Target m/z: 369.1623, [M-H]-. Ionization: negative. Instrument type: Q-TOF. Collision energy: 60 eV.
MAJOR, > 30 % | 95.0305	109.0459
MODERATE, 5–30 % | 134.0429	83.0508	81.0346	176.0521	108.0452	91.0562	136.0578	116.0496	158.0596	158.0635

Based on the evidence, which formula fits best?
C21H23FN2O3
Assigned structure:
O=C(O)C1CCC(C(=O)N(Cc2ccccc2)Cc2ccc(F)cc2)CN1
